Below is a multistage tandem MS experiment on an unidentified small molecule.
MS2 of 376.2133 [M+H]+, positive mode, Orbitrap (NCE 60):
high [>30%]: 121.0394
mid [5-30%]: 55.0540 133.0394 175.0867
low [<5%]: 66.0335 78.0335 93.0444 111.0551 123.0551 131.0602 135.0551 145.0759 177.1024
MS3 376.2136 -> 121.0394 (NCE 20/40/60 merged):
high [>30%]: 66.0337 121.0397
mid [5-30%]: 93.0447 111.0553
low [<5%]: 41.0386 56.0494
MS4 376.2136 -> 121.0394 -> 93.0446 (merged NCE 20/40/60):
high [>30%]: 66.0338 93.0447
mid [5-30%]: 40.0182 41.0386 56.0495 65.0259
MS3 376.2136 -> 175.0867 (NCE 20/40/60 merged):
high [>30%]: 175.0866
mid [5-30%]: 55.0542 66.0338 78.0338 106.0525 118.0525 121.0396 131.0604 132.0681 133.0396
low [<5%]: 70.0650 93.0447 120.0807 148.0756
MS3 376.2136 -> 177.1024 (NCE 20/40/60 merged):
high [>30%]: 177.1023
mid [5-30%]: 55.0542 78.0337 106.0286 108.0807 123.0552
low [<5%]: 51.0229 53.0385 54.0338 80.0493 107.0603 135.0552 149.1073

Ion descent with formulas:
C22H26N5O+ -(C16H21N3)-> C6H5N2O+ -(CO)-> C5H5N2+
C22H26N5O+ -(C12H15N3)-> C10H11N2O+
C22H26N5O+ -(C12H13N3)-> C10H13N2O+
So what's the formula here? C22H25N5O
What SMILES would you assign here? c1(NCC2CC2)ccc(C(=O)N2CCC(c3c[nH]c4ncccc34)CC2)cn1
